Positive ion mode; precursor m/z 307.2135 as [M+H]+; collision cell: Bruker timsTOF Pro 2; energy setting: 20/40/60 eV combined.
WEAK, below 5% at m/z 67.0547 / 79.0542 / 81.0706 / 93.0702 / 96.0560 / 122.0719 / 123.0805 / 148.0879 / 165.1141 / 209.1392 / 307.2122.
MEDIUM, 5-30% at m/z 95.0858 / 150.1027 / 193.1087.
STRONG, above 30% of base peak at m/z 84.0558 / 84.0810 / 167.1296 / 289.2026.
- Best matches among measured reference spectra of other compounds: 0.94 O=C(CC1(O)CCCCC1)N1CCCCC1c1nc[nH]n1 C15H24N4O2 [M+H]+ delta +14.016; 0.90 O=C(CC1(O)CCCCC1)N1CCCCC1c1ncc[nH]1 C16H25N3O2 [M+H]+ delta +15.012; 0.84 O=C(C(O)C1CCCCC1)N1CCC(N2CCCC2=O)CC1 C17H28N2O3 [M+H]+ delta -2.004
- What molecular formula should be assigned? C16H26N4O2
- Anyone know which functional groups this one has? amide, alcohol, piperidine
- Structure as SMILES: Cc1nc(C2CCCCN2C(=O)CC2(O)CCCCC2)n[nH]1
